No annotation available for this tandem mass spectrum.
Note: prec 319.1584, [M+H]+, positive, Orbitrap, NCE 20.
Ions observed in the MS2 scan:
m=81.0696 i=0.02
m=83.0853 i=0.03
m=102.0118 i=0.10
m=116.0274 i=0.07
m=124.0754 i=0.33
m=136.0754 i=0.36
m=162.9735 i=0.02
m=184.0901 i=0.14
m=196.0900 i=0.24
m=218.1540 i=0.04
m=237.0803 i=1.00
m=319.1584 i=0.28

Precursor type [M+H]+; M(neutral) = 319.1584 - 1.0073 = 318.1511 Da.
How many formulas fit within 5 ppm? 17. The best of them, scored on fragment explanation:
C15H24ClFN2O2 +0.3 ppm, 90%
C14H24FN2O3P +0.8 ppm, 99%
C16H22N4OS -1.0 ppm, 99%
C8H24ClFN8S -1.9 ppm, 69%
C13H20F2N4O3 +2.4 ppm, 92%
Result: C16H22N4OS (-1.0 ppm, RDBE 8). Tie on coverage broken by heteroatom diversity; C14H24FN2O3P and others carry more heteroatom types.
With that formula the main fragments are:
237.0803 C10H13N4OS+, loss of C6H10
196.0900 C9H14N3S+, loss of C7H9NO
184.0901 C8H14N3S+, loss of C8H9NO
136.0754 C8H10NO+, loss of C8H13N3S
124.0754 C7H10NO+, loss of C9H13N3S
116.0274 C3H6N3S+, loss of C13H17NO
102.0118 C2H4N3S+, loss of C14H19NO
83.0853 C6H11+, loss of C10H12N4OS
Cleaved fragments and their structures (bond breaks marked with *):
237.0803 *n1c(CNc2cccc(OC)c2)n[nH]c1=S
196.0900 *Cc1n[nH]c(=S)n1C1CCCCC1
184.0901 *c1n[nH]c(=S)n1C1CCCCC1
136.0754 *CNc1cccc(OC)c1
In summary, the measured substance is COc1cccc(NCc2n[nH]c(=S)n2C2CCCCC2)c1, of composition C16H22N4OS.
